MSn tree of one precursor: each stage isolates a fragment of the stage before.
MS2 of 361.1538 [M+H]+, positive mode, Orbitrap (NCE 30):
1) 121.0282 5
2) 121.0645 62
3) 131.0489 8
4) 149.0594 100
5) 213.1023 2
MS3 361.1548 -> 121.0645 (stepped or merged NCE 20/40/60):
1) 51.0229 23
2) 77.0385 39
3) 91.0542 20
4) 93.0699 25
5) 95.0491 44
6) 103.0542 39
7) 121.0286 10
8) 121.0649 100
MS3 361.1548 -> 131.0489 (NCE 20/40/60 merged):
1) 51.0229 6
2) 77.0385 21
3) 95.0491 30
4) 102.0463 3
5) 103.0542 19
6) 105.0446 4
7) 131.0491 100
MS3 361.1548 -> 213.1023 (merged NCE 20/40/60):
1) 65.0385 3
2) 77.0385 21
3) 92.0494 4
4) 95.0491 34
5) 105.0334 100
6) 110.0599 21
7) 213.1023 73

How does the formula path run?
C22H21N2O3+ -(C14H12N2O2)-> C8H9O+
C22H21N2O3+ -(C13H14N2O2)-> C9H7O+
C22H21N2O3+ -(C9H8O2)-> C13H13N2O+
1. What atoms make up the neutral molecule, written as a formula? C22H20N2O3
2. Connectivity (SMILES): CCOc1ccccc1C(=O)Nc1cccc(NC(=O)c2ccccc2)c1
